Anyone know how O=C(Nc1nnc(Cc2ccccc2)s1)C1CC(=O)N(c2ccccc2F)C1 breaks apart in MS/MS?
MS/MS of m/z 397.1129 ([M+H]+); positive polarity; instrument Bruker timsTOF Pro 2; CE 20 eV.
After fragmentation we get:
tall (above 30% of base peak): 397.1141 / 274.0650
medium (5-30%): 276.0625 / 246.0698
short (below 5%): 286.0636 / 206.0616 / 192.0588 / 124.0561
